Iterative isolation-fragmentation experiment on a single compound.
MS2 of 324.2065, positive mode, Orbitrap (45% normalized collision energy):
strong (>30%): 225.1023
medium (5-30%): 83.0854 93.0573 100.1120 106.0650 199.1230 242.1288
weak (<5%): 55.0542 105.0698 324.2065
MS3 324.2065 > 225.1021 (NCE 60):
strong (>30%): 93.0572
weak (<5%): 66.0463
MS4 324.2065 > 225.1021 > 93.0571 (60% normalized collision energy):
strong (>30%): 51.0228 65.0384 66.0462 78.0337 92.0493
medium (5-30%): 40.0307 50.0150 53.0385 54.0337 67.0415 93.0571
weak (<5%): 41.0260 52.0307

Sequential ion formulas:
C20H26N3O+ -(C6H13N)-> C14H13N2O+ -(C8H6NO)-> C6H7N+
1. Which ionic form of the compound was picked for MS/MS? [M+H]+
2. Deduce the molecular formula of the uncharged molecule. C20H25N3O
3. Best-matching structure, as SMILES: O=C(Nc1cccc(CCc2ccccn2)c1)NC1CCCCC1
